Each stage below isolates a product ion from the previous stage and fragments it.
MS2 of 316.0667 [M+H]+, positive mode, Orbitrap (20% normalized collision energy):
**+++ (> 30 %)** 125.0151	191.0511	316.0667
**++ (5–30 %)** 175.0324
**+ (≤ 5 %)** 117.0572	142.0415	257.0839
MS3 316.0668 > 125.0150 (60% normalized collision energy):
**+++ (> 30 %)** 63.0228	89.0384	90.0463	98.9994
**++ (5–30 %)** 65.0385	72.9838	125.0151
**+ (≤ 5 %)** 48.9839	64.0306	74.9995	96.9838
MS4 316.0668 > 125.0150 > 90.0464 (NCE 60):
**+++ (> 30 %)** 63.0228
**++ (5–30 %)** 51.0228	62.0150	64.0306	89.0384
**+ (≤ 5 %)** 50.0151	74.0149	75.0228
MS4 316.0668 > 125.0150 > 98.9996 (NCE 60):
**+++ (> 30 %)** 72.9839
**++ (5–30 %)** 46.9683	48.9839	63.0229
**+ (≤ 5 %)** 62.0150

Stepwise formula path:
C16H15ClN3S+ -(C9H9N3S)-> C7H6Cl+ -(Cl)-> C7H6+
C16H15ClN3S+ -(C9H9N3S)-> C7H6Cl+ -(C2H2)-> C5H4Cl+
Q: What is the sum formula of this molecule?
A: C16H14ClN3S
Q: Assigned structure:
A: Nn1cc(-c2ccccc2)nc1SCc1ccccc1Cl
